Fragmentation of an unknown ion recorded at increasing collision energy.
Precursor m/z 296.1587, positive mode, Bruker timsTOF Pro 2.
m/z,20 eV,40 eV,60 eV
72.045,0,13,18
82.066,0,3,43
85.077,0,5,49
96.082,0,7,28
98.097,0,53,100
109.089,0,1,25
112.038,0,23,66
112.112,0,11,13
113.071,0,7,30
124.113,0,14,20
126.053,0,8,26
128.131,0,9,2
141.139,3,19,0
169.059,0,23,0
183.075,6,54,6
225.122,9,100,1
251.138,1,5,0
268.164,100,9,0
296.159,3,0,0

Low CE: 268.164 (C11H21F3N3O+) most intense. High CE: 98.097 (C6H12N+) most intense.
ADDUCT	[M+H]+
FRAGMENTS	268.164 C11H21F3N3O+, 225.122 C9H16F3N2O+, 183.075 C6H10F3N2O+, 169.059 C5H8F3N2O+, 141.139 C8H17N2+, 124.113 C8H14N+, 113.071 C5H9N2O+, 112.112 C7H14N+
FORMULA	C12H20F3N3O2
SMILES	CC(C)CC1C(=O)NCCN1CC(=O)NCC(F)(F)F
